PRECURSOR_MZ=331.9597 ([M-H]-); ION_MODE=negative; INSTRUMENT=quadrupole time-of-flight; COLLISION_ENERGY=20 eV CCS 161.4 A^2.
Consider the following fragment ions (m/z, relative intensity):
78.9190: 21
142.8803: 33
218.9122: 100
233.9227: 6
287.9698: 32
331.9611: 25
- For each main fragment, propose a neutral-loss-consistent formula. 287.9698 C10H11BrNO2S-, 233.9227 C6H5BrNO2S-, 218.9122 C6H4BrO2S-, 78.9190 Br-
- Annotate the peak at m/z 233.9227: C6H5BrNO2S-
- Formula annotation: C11H12BrNO4S
- Which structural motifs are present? carboxylic acid, sulfonamide, benzene ring, aryl bromide
- 2D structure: O=C(O)C1CC(NS(=O)(=O)c2ccccc2Br)C1
